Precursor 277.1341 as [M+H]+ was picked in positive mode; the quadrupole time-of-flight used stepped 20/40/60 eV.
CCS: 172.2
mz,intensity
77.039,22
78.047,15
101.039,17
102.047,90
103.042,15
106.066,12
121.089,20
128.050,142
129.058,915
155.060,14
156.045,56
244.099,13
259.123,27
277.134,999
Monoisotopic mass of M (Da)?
276.1263
Neutral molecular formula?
C18H16N2O
From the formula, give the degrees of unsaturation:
12
What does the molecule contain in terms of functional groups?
amide; benzene ring; pyridine
Name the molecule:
N-(2,5-dimethylphenyl)quinoline-6-carboxamide
Inferred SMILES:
Cc1ccc(C)c(NC(=O)c2ccc3ncccc3c2)c1
